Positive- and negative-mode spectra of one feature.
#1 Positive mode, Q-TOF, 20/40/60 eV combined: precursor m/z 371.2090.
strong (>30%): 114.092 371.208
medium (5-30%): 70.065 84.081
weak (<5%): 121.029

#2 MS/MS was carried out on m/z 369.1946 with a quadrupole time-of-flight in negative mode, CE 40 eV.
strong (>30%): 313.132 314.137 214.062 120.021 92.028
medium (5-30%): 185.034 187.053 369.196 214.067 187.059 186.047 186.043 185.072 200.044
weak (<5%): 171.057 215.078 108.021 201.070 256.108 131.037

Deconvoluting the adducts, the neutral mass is 370.2017 from 371.2090 as [M+H]+; 370.2019 from 369.1946 as [M-H]-.
1. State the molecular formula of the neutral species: C20H26N4O3
2. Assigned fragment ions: from the [M+H]+ precursor, 114.092 C6H12NO+, 84.081 C5H10N+, 70.065 C4H8N+
3. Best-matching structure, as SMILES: O=C(Nc1cnn(CCN2CCOCC2)c1)c1ccc(OCC2CC2)cc1
